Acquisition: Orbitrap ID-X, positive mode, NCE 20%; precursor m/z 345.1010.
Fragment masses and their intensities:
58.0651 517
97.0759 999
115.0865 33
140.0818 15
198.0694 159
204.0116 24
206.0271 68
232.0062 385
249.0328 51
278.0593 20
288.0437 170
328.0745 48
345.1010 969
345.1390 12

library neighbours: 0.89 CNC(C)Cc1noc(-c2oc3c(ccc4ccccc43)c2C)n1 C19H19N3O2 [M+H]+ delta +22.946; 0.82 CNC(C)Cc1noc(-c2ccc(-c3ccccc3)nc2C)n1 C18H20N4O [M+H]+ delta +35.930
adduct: [M+H]+
neutral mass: 344.0943
formula: C16H16N4O3S
smiles: CNC(C)Cc1noc(-c2cnc(-c3ccc4c(c3)OCO4)s2)n1
